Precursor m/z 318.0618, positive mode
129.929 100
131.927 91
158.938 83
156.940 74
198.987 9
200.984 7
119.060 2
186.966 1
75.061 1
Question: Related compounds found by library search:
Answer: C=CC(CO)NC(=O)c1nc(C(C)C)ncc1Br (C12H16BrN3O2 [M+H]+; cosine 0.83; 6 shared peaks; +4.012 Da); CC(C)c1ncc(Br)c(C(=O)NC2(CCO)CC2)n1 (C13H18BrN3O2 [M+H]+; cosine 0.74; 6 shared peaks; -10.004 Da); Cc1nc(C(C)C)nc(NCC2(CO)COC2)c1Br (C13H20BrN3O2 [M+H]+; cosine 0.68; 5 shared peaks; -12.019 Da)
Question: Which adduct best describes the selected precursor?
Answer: [M+H]+
Question: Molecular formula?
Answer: C12H17BrFN3O
Question: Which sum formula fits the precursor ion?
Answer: C12H18BrFN3O+
Question: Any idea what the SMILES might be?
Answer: CC(C)c1ncc(Br)c(C(=O)NC(C)(C)CF)n1
Question: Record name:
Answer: 5-bromo-N-(1-fluoro-2-methylpropan-2-yl)-2-(propan-2-yl)pyrimidine-4-carboxamide
Question: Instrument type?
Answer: Bruker timsTOF Pro 2
Question: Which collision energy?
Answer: 60 eV
Question: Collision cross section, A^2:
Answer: 162.5
